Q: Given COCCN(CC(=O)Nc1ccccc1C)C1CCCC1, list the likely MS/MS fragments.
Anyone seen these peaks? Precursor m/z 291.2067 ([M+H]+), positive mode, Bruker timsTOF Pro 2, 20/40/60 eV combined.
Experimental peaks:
88.0767 = 624
120.0818 = 37
156.1393 = 1000
191.1187 = 36
223.1450 = 329
259.1816 = 26
291.2074 = 1000
